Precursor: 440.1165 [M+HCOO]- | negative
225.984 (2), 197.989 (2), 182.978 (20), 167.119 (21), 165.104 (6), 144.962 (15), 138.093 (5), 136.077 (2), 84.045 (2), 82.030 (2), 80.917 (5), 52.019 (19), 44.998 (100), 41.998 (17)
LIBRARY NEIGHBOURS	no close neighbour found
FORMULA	C19H23Cl2N3O2
FRAGMENTS	182.978 C9H5Cl2-, 167.119 C9H15N2O-, 52.019 C3H2N-
SMILES	O=C1CC(C2CCCCN2C(=O)NC2CCc3c2ccc(Cl)c3Cl)CN1
INSTRUMENT	Orbitrap ID-X
COLLISION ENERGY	NCE 60%
